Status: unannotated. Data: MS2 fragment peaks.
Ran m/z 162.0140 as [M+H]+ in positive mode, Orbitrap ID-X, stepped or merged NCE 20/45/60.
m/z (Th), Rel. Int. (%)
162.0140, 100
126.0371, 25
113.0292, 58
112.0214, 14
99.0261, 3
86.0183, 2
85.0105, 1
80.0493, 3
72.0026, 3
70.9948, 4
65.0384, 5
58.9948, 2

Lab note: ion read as [M+H]+, so M = 162.0140 - 1.0073 = 161.0067 Da.
Only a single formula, C6H8ClNS, lies within 5 ppm of the measured mass (+0.8 ppm, RDBE 3).
Going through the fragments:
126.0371 C6H8NS+, loss of hydrogen chloride (ClH)
113.0292 C5H7NS+, loss of CH2Cl
112.0214 C5H6NS+, loss of CH3Cl
Suggested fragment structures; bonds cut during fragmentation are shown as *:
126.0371 *CCc1scnc1C
113.0292 *Cc1scnc1C
112.0214 *Cc1scnc1C
Assigned: Clomethiazole / C6H8ClNS / Cc1ncsc1CCCl
Assigned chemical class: Thiazoles
